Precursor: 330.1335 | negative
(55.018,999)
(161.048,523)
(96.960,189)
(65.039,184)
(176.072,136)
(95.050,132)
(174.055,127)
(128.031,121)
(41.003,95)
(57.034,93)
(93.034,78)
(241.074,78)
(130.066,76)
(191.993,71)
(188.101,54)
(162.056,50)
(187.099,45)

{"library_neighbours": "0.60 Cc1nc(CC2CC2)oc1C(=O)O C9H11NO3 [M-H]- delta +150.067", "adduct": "[M-H]-", "candidate_formulas": "C13H21F4NO4 (+0.3 ppm), C19H22FNOS (+0.5 ppm), C18H21NO5 (-3.6 ppm); 22 CHNOPSFCl formulas within 5 ppm", "formula": "C18H21NO5", "fragments": "176.072 C10H10NO2-; 161.048 C9H7NO2-; 65.039 C5H5-", "groups": "carboxylic acid, methoxy, tertiary amine, benzene ring, furan", "smiles": "c12cc(OC)c(OC)cc1CN(C(C)c1ccc(C(=O)O)o1)CC2", "instrument": "Orbitrap ID-X", "collision_energy": "60% (normalized)"}
